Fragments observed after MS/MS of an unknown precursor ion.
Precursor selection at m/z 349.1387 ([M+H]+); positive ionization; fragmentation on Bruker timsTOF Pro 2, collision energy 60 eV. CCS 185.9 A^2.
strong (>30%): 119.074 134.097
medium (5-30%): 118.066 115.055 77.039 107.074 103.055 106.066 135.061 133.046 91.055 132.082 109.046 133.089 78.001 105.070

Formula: C18H21FN2O2S
Smiles: CNS(=O)(=O)c1ccc(C(C)NC2(c3cccc(F)c3)CC2)cc1
